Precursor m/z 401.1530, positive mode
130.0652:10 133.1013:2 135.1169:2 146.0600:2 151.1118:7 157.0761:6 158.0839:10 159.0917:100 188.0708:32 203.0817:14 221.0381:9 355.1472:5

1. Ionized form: [M+H]+
2. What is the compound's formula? C21H24N2O4S
3. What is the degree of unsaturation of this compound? 11
4. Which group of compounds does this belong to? Benzene and substituted derivatives / Benzenesulfonamides
5. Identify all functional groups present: carboxylic acid, sulfonamide, benzene ring, indole
6. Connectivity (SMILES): Cc1cc(C)c(C)c(S(=O)(=O)NC(Cc2c[nH]c3ccccc23)C(=O)O)c1C
7. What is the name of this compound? N-[(2,3,5,6-tetramethylphenyl)sulfonyl]tryptophan
8. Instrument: Orbitrap ID-X
9. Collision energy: NCE 20
